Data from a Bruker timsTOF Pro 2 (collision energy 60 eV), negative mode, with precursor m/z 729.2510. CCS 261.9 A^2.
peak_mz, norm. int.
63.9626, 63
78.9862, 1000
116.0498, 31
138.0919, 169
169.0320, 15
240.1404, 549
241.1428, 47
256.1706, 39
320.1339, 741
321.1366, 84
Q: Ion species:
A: [2M-H]-
Q: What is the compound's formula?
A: C18H23NO5S
Q: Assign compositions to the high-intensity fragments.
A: 240.1404 C16H18NO-, 138.0919 C8H12NO-, 116.0498 C8H6N-, 78.9862 CH3O2S-, 63.9626 O2S-
Q: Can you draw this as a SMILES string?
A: CS(=O)(=O)Cc1ccccc1CNC(=O)C1(C(=O)O)CC2(CCC2)C1
Q: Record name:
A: 2-({[2-(methanesulfonylmethyl)phenyl]methyl}carbamoyl)spiro[3.3]heptane-2-carboxylic acid
